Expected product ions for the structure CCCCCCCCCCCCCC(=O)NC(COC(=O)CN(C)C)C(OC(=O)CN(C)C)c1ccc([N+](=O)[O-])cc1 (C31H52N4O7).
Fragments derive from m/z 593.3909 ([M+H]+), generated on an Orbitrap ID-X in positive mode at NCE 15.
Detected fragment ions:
+++, >30% at m/z 104.070 490.327.
++, 5-30% at m/z 58.065 593.392.
+, <5% at m/z 387.265.
